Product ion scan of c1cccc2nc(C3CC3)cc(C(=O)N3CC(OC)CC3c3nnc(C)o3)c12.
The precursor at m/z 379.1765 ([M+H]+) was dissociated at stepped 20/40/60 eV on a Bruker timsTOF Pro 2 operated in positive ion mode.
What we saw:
167.0724: 20 / 168.0810: 43 (C12H10N+) / 169.0882: 30 / 195.0920: 7 (C13H11N2+) / 196.0766: 39 (C13H10NO+) / 209.1077: 7 (C14H13N2+) / 211.0869: 6 (C13H11N2O+) / 235.1231: 15 (C16H15N2+) /
239.0820: 9 (C14H11N2O2+) / 263.1179: 5 (C17H15N2O+) / 267.1495: 14 (C17H19N2O+) / 295.1440: 10 (C18H19N2O2+) / 379.1772: 100 (C21H23N4O3+)
